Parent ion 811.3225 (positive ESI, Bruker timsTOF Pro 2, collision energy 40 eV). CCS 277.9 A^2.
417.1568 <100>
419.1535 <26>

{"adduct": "[2M+Na]+", "neutral_mass": "394.1659", "formula": "C20H27ClN2O4"}
